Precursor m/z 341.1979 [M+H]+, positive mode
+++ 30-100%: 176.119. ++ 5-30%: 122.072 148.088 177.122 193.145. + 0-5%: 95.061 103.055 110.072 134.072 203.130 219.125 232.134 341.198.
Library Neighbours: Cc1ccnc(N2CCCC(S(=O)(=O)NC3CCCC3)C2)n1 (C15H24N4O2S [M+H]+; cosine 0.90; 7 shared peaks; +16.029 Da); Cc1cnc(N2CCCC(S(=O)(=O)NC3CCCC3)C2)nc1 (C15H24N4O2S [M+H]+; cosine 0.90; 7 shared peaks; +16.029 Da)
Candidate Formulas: C19H24N4O2 (+2.1 ppm), C13H29ClN4O4 (+8.5 ppm), C12H29N4O5P (+9.0 ppm), C9H28N10S2 (-9.9 ppm); 39 CHNOPSFCl formulas within 10 ppm
Formula: C19H24N4O2
Fragments: 176.119 C10H14N3+, 148.088 C8H10N3+, 122.072 C6H8N3+
Smiles: Cc1ccc(N2CCCC(NC(=O)C(O)Cc3ccccc3)C2)nn1
Instrument: Bruker timsTOF Pro 2
Collision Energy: 40 eV
Ccs: 181.6
